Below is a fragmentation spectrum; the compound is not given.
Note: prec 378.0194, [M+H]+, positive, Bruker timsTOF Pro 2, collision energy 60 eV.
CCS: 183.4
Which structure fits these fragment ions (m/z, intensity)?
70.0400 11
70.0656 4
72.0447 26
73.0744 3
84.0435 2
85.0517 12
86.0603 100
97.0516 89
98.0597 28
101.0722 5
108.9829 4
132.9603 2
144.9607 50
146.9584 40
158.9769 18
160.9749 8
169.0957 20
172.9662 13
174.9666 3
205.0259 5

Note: [M+H]+ assumed; M = 378.0194 - 1.0073 = 377.0121 Da.
Formula: C12H13Cl2N5O3S, +1.3 ppm, RDBE 8 (one of 170 candidates at 10 ppm).
Assigned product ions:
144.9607 C6H3Cl2+, loss of C6H11N5O3S
108.9829 C6H2Cl+, loss of C6H12ClN5O3S
97.0516 C3H5N4+, loss of C9H9Cl2NO3S
86.0603 C4H8NO+, loss of C8H6Cl2N4O2S
85.0517 C2H5N4+, loss of C10H9Cl2NO3S
72.0447 C3H6NO+, loss of C9H8Cl2N4O2S
70.0400 C2H4N3+, loss of C10H10Cl2N2O3S
The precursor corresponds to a C12H13Cl2N5O3S species with structure CN(C)C(=O)Cn1cnc(NS(=O)(=O)c2cc(Cl)ccc2Cl)n1.
